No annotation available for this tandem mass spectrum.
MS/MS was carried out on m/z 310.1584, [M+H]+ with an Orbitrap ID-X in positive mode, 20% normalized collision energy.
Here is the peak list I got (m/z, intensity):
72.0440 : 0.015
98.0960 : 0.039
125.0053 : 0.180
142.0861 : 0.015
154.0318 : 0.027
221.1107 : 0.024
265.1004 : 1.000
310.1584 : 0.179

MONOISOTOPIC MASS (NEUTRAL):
309.1511
Ion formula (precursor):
C15H24N3O2S+
Which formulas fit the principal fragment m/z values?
265.1004 C13H17N2O2S+; 125.0053 C6H5OS+; 98.0960 C6H12N+
Give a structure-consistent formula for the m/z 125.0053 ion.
C6H5OS+
What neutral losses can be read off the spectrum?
C2H7N (dimethylamine or ethylamine) to 265.1004
State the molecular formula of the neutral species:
C15H23N3O2S
Double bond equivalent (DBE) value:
6
Which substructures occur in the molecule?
amide; urea; piperidine; thiophene
Give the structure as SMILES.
s1cc(C)cc1C(=O)NCC1CCN(C(=O)N(C)C)CC1
